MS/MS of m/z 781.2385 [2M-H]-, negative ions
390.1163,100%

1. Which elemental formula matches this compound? C20H19F2NO5
2. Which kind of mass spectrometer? Bruker timsTOF Pro 2
3. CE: 20 eV
4. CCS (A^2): 267.1
